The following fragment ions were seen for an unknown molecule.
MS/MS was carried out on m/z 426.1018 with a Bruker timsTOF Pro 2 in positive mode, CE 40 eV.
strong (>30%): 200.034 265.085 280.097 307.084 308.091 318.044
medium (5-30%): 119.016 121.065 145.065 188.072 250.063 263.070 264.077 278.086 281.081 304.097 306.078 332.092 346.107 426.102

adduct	[M+H]+
neutral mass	425.0933
precursor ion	C22H20NO6S+
fragments	318.044 C15H12NO5S+; 307.084 C18H13NO4+; 200.034 C11H6NO3+
formula	C22H19NO6S
rdbe	14
groups	lactam; methoxy; benzene ring
smiles	COc1cccc(C2c3c(oc4ccccc4c3=O)C(=O)N2C2CCS(=O)(=O)C2)c1
